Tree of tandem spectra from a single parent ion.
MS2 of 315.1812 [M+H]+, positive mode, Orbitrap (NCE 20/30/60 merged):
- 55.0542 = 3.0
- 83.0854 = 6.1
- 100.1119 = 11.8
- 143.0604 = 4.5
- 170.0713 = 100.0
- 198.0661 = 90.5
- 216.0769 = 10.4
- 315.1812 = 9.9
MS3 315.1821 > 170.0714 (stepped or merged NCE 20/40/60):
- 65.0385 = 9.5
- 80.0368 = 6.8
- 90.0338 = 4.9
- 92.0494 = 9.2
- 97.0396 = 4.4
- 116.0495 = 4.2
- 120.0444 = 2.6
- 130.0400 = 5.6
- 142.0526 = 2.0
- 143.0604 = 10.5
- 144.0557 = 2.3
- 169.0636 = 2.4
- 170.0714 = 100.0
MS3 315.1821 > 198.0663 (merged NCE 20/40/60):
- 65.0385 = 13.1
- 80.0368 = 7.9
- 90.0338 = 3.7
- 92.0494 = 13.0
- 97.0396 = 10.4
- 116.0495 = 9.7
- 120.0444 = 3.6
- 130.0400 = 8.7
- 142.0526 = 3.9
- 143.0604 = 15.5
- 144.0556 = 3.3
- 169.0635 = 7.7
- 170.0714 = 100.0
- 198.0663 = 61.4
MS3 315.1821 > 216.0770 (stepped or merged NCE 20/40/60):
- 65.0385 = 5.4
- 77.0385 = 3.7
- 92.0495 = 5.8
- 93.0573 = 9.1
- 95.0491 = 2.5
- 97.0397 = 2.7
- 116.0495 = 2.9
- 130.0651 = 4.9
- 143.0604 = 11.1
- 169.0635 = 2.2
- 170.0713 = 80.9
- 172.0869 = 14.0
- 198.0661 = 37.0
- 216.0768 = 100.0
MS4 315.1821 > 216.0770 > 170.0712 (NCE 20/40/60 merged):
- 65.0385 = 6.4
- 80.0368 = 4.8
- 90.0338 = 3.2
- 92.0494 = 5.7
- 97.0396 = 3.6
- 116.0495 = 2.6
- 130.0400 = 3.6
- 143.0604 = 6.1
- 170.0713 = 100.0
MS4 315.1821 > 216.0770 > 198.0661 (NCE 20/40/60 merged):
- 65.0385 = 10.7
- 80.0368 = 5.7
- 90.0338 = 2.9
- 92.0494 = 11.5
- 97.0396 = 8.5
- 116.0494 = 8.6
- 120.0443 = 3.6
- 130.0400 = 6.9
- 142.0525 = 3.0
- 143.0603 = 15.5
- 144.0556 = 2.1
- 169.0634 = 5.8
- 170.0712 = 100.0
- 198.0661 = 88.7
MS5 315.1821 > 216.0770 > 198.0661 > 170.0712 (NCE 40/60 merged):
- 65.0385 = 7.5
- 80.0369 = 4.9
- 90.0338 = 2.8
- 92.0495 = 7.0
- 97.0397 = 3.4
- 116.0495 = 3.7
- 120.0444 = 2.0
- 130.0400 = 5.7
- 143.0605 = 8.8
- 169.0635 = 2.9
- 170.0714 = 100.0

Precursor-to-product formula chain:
C17H23N4O2+ -(C7H15NO2)-> C10H8N3+
C17H23N4O2+ -(C6H15NO)-> C11H8N3O+
{"formula": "C17H22N4O2", "smiles": "CCC(C)C(CO)NC(=O)c1cccc(Nc2ncccn2)c1"}
